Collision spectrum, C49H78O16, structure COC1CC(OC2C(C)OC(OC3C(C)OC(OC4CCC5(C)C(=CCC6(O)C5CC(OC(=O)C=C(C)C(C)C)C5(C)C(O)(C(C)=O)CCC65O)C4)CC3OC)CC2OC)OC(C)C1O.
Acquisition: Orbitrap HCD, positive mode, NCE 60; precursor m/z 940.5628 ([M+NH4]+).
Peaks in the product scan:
m (5-30%): 59.0491 [C3H7O+] / 79.0543 [C6H7+]
s (above 30% of base peak): 67.0543 [C5H7+] / 69.0335 [C4H5O+] / 95.0494 [C6H7O+] / 97.0650 [C6H9O+] / 113.0600 [C6H9O2+]
